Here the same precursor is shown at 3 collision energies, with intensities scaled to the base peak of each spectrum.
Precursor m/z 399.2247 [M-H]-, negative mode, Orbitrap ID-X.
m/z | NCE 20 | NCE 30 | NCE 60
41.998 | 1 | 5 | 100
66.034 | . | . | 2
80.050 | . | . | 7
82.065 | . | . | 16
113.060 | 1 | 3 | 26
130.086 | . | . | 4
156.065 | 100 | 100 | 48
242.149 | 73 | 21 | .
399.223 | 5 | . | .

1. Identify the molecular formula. C18H32N4O6
2. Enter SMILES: CCC(C)C(NC(=O)N1CCN(C(=O)NC(C(=O)O)C(C)CC)CC1)C(=O)O
